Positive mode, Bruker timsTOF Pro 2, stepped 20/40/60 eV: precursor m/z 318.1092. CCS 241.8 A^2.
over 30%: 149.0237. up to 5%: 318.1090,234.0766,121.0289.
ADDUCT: [M+H]+
CANDIDATE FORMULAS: C15H15N3O5 (+2.4 ppm), C14H20ClNO5 (-3.4 ppm), C10H16ClN7O3 (+5.1 ppm), C14H16N5O2P (-7.1 ppm), C8H20FN5O3S2 (+8.7 ppm); 51 CHNOPSFCl formulas within 10 ppm
FORMULA: C15H15N3O5
GROUPS: amide, benzene ring, morpholine
SMILES: Cc1nnc(C2COCCN2C(=O)c2cccc3c2OCO3)o1
